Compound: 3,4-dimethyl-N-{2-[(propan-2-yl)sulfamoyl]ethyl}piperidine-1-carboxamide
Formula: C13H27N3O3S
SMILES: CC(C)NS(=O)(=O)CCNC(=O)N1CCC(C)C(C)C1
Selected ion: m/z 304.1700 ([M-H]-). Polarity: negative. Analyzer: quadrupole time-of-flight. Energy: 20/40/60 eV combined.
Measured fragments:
**high [over 30%]** 136.043 / 304.170
**mid [5 to 30%]** 93.998 / 105.997 / 121.020 / 122.028 / 191.049
**low [up to 5%]** 63.963 / 64.971
CCS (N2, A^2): 173.7
